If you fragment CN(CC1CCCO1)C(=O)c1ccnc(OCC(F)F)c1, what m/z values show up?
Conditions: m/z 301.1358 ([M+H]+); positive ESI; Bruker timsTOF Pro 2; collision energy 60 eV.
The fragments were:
<peaks>
[77.023,26]
[78.034,49] C5H4N+
[80.049,10] C5H6N+
[83.029,37]
[83.049,11] C5H7O+
[94.029,15] C5H4NO+
[94.066,6]
[95.037,47] C5H5NO+
[96.044,9] C5H6NO+
[103.036,6]
[106.029,6] C6H4NO+
[108.044,6] C6H6NO+
[114.092,7] C6H12NO+
[122.024,13] C6H4NO2+
[131.031,8]
[135.056,14]
[139.043,20] C7H6FNO+
[153.064,8]
[158.042,19] C7H6F2NO+
[159.050,100] C7H7F2NO+
</peaks>
CCS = 167.9
